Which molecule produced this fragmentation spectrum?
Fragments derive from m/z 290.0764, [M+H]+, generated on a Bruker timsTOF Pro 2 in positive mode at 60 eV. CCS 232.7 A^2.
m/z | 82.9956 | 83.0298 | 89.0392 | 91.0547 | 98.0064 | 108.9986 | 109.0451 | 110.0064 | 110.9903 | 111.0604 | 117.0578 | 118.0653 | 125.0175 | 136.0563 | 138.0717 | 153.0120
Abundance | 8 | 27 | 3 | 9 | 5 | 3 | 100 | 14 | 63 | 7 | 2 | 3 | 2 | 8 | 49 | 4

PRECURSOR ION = C14H13FN3OS+
FRAGMENTS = 138.0717 C8H9FN+, 109.0451 C7H6F+, 91.0547 C7H7+
FORMULA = C14H12FN3OS
RDBE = 10
SMILES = c1(-c2cccs2)nnc(CNc2cc(F)ccc2C)o1
